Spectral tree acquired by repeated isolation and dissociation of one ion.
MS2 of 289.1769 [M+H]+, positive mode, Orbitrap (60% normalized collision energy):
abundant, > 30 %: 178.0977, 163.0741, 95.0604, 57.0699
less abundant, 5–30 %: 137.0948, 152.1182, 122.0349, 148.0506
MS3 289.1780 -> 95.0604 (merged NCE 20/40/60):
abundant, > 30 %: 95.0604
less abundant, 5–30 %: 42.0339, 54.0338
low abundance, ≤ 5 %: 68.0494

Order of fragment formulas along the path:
C14H21N6O+ -(C9H14N4O)-> C5H7N2+
Empirical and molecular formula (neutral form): C14H20N6O
2D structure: Cn1cc(CNC(=O)Nc2cnc(C(C)(C)C)nc2)cn1
